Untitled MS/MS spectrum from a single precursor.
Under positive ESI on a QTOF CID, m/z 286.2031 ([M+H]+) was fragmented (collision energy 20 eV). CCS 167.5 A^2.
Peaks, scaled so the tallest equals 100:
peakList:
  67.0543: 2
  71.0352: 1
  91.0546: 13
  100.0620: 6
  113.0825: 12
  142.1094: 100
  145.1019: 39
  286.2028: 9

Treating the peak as [M+H]+ leaves a neutral of 286.2031 - 1.0073 = 285.1958 Da.
Searched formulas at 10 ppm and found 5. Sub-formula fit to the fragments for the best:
C16H23N5 +1.7 ppm, 100%
C13H24FN5O -2.3 ppm, 78%
C15H28ClN3 -4.7 ppm, 1%
C16H23N5 explains the most fragment signal, so it is taken as the formula (+1.7 ppm, 8 rings plus double bonds).
Top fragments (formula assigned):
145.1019 C11H13+, loss of C5H11N5
142.1094 C5H12N5+, loss of C11H12
113.0825 C4H9N4+, loss of C12H15N
100.0620 C2H6N5+, loss of C14H18
91.0546 C7H7+, loss of C9H17N5; benzyl/tropylium
Fragmentation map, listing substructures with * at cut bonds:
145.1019 *C(c1ccccc1)C1CCC1
142.1094 *NCc1nnnn1CCC
113.0825 *c1nnnn1CCC
100.0620 *NCc1nnnn1*
The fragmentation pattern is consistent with CCCn1nnnc1CNC(c1ccccc1)C1CCC1, formula C16H23N5.
